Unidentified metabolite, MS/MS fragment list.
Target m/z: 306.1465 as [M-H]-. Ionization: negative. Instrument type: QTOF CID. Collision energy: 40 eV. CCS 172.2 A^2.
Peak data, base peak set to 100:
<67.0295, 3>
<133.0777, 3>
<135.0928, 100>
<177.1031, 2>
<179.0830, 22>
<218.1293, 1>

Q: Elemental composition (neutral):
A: C15H21N3O4
Q: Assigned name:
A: 2-[4-(1-cyclopentyl-1H-pyrazole-3-carbonyl)morpholin-2-yl]acetic acid
Q: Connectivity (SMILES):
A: O=C(O)CC1CN(C(=O)c2ccn(C3CCCC3)n2)CCO1
